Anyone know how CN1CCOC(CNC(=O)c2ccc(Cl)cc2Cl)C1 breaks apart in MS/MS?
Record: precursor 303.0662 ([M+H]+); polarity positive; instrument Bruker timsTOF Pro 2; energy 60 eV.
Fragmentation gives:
70.0653 5 C4H8N+
74.0150 6 C6H2+
86.0965 2 C5H12N+
108.9843 47 C6H2Cl+
114.0917 4 C6H12NO+
144.9610 100 C6H3Cl2+
158.9758 2
172.9585 65
